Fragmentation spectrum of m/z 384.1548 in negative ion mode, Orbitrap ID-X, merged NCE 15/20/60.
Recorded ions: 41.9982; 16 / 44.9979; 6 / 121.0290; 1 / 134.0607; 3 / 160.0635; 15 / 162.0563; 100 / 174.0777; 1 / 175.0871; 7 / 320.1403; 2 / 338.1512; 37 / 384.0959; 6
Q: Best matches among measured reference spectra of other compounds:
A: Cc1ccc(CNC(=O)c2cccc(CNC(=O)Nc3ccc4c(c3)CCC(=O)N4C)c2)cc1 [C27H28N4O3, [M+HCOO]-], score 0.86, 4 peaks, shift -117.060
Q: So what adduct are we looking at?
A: [M+HCOO]-
Q: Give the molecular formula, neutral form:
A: C19H21N3O3
Q: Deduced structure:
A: CN1C(=O)CCc2cc(NC(=O)NCC(O)c3ccccc3)ccc21
